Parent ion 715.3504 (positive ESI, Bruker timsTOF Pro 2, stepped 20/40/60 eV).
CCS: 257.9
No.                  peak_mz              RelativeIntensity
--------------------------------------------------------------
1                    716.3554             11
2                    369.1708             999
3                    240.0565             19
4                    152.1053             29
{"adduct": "[2M+Na]+", "formula": "C18H23FN4O2", "name": "N-[1-(3-fluorophenyl)-5-methyl-1H-pyrazol-3-yl]-4-hydroxy-4-methylazepane-1-carboxamide", "smiles": "Cc1cc(NC(=O)N2CCCC(C)(O)CC2)nn1-c1cccc(F)c1"}
